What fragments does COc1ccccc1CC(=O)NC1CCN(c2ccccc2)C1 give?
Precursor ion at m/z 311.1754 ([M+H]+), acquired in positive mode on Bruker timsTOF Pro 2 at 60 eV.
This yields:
77.0386 154
91.0545 999
93.0701 50
104.0496 119
106.0652 46
121.0651 111
144.0813 55
146.0969 147
